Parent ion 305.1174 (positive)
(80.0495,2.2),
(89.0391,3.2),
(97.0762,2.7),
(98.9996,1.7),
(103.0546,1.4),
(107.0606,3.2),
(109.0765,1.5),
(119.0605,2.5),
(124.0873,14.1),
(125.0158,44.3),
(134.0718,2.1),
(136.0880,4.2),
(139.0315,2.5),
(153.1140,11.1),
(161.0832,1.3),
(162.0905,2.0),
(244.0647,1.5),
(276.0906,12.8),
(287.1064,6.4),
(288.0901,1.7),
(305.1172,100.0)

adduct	[M+H]+
candidate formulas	C9H21FN2O6S (-1.0 ppm), C15H17ClN4O (+3.4 ppm), C9H18F2N2O7 (+6.3 ppm), C13H21FN2OS2 (+7.2 ppm), C18H13FN4 (-7.6 ppm); 51 CHNOPSFCl formulas within 10 ppm
formula	C15H17ClN4O
fragments	276.0906 C14H15ClN3O+; 125.0158 C7H6Cl+; 124.0873 C6H10N3+
smiles	O=C(Cc1ccc(Cl)cc1)Nc1cn[nH]c1C1CCNC1
instrument	Bruker timsTOF Pro 2
collision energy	stepped 20/40/60 eV
ccs	172.0
